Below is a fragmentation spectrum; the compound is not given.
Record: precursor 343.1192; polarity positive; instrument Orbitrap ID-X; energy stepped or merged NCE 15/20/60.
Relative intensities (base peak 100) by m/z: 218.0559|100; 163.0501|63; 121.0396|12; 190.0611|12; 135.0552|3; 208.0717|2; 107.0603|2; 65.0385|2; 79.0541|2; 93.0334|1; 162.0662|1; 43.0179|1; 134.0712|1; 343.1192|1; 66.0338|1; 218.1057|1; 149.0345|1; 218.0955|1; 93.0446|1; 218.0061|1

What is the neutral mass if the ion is [M+H]+? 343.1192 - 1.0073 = 342.1119 Da.
40 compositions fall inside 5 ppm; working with C17H15FN4O3 (-2.6 ppm; RDBE 12).
Sub-formulas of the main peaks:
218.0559 C10H8N3O3+, loss of C7H8FN
190.0611 C9H8N3O2+, loss of C8H8FNO
121.0396 C6H5N2O+, loss of C11H11FN2O2
Which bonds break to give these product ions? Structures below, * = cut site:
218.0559 *C(=O)Cn1cc(-c2nnc(C)o2)ccc1=O
190.0611 *Cn1cc(-c2nnc(C)o2)ccc1=O
Answer: N-(2-FLUORO-5-METHYLPHENYL)-2-[5-(5-METHYL-1,3,4-OXADIAZOL-2-YL)-2-OXO-1,2-DIHYDROPYRIDIN-1-YL]ACETAMIDE; C17H15FN4O3; Cc1ccc(F)c(NC(=O)Cn2cc(-c3nnc(C)o3)ccc2=O)c1
